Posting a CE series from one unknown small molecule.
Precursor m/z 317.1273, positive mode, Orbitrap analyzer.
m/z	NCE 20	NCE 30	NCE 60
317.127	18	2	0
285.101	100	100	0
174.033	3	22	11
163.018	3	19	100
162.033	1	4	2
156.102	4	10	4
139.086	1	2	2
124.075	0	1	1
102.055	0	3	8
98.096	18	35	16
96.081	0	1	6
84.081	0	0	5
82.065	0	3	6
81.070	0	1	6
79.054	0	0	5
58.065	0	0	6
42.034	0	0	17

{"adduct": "[M+H]+", "formula": "C12H20N4O4S", "smiles": "N1(C(=O)OC)CCC(CNS(=O)(=O)c2cn(C)cn2)CC1"}
